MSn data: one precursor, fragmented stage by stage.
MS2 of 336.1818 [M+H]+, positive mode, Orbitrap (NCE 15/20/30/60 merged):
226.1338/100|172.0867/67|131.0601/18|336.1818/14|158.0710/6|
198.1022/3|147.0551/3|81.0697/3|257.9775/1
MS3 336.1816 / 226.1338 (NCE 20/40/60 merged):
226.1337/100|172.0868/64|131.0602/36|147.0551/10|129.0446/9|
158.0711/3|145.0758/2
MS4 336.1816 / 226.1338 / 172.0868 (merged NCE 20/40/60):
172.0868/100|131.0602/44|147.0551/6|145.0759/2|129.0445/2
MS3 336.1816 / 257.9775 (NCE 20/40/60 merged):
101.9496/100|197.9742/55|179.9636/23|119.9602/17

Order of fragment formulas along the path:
C19H22N5O+, minus C5H6N2O gives C14H16N3+, minus C4H6 gives C10H10N3+
Q: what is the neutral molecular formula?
C19H21N5O
Molecular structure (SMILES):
c1(N2CCCC(COc3ncc(C)cn3)C2)cnc2ccccc2n1
